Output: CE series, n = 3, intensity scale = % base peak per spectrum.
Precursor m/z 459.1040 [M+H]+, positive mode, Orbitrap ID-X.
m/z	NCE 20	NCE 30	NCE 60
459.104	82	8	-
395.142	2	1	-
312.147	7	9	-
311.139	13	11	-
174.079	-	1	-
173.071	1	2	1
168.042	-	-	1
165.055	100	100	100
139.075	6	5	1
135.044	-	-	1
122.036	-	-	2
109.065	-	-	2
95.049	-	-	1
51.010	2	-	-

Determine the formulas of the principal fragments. 311.139 C18H19N2O3+, 165.055 C9H9O3+. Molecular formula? C22H22N2O5S2. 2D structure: COc1ccc(C(=O)Nc2ccc3c(c2)N(S(=O)(=O)c2cccs2)CCC3)c(OC)c1.
